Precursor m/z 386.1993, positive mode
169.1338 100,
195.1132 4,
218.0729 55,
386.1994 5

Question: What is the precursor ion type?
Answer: [M+H]+
Question: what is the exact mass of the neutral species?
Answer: 385.1914
Question: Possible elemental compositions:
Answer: C20H24FN5O2 (+1.6 ppm), C12H29ClFN9S (-4.9 ppm), C19H28FNO6 (+5.1 ppm), C20H29F2NO2S (+8.6 ppm); 57 CHNOPSFCl formulas within 10 ppm
Question: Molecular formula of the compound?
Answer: C20H24FN5O2
Question: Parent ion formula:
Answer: C20H25FN5O2+
Question: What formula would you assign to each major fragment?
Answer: 218.0729 C11H9FN3O+, 195.1132 C10H15N2O2+, 169.1338 C9H17N2O+
Question: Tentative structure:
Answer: Cc1cc(NC(=O)N2CCC3(CCN(C)C3=O)CC2)nn1-c1cccc(F)c1
Question: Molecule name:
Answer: N-[1-(3-fluorophenyl)-5-methyl-1H-pyrazol-3-yl]-2-methyl-1-oxo-2,8-diazaspiro[4.5]decane-8-carboxamide
Question: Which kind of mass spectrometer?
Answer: Bruker timsTOF Pro 2
Question: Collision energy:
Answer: 20 eV
Question: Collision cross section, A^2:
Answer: 198.5
